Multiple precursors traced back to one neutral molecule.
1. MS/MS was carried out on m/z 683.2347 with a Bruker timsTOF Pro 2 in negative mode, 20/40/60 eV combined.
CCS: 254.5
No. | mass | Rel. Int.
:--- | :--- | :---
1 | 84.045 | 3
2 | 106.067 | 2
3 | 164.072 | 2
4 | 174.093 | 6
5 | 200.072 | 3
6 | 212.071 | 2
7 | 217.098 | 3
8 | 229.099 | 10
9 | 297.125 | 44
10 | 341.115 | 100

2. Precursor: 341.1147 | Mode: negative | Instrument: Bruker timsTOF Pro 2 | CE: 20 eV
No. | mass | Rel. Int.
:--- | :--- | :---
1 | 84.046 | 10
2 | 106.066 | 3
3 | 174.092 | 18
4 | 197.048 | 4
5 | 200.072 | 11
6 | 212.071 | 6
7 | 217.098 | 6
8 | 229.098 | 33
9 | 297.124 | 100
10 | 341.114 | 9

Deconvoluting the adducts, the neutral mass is 342.1210 from 683.2347 as [2M-H]-, 342.1220 from 341.1147 as [M-H]-.
{"formula": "C18H18N2O5", "fragments": "from the [2M-H]- precursor, 341.115 C18H17N2O5-; 297.125 C17H17N2O3-; 229.099 C13H13N2O2-; 200.072 C12H10NO2-; 174.093 C11H12NO-", "smiles": "CN(C(=O)C1CC1)c1ccccc1C(=O)NCc1ccc(C(=O)O)o1"}
